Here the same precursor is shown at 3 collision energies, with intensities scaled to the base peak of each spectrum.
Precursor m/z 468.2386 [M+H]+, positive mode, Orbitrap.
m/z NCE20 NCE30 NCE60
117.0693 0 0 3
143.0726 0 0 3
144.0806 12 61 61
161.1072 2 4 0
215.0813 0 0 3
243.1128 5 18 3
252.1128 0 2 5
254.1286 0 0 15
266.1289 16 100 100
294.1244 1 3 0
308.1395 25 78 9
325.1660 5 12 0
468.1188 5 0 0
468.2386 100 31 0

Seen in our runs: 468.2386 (C28H30N5O2+) tops the low-energy scan, 266.1289 (C16H16N3O+) tops the high-energy scan.
Formula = C28H29N5O2
Smiles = COc1nc2c(c(C)nn2-c2ccccc2)c(C)c1CCC(=O)NCCc1c[nH]c2ccccc12
Name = N-[2-(1H-INDOL-3-YL)ETHYL]-3-{6-METHOXY-3,4-DIMETHYL-1-PHENYL-1H-PYRAZOLO[3,4-B]PYRIDIN-5-YL}PROPANAMIDE
